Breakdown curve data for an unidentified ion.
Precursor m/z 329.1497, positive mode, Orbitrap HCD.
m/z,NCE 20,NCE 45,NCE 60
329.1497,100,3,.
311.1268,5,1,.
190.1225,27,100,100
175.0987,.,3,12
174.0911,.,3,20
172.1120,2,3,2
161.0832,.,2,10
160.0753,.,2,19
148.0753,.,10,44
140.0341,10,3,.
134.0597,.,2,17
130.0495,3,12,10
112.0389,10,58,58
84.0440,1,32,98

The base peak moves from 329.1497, C18H21N2O4+, at the lowest energy to 190.1225, C12H16NO+, at the highest.
Ion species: [M+H]+. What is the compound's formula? C18H20N2O4. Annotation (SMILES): CC1=CC(C)(C)Nc2ccc(OC(=O)CN3C(=O)CCC3=O)cc21.
